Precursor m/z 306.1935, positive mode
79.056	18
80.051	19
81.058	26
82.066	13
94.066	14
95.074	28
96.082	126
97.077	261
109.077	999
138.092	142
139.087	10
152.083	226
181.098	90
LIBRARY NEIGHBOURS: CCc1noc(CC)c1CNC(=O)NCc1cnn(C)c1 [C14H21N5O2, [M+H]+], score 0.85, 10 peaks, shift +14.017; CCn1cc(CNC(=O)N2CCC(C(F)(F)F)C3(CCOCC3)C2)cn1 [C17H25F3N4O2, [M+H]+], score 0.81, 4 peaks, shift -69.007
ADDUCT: [M+H]+
NEUTRAL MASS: 305.1852
CANDIDATE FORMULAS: C15H23N5O2 (+3.4 ppm), C14H27NO6 (+7.8 ppm), C10H21F2N9 (-8.4 ppm), C12H24F5N3 (-9.2 ppm); 12 CHNOPSFCl formulas within 10 ppm
FORMULA: C15H23N5O2
GROUPS: urea; pyrazole
SMILES: CCC(NC(=O)NCc1c(C)n[nH]c1C)c1c(C)noc1C
NAME: 1-[1-(3,5-dimethyl-1,2-oxazol-4-yl)propyl]-3-[(3,5-dimethyl-1H-pyrazol-4-yl)methyl]urea
INSTRUMENT: Bruker timsTOF Pro 2
COLLISION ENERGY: 40 eV
CCS: 168.0
